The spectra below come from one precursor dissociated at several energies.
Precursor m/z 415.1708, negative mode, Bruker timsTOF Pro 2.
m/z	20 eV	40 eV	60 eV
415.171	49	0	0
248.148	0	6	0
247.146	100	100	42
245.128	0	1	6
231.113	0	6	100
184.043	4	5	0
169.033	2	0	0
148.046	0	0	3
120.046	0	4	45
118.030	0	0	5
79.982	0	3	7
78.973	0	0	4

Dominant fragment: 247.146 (C14H19N2O2-) at low energy, 231.113 (C13H15N2O2-) at high energy.
ADDUCT: [M-H]-
FRAGMENTS: 247.146 C14H19N2O2-; 231.113 C13H15N2O2-; 120.046 C7H6NO-
FORMULA: C22H28N2O4S
CLASS: Organoheterocyclic compounds / Piperidines
SMILES: COc1ccc(CNC(=O)C2CCN(S(=O)(=O)Cc3ccccc3C)CC2)cc1
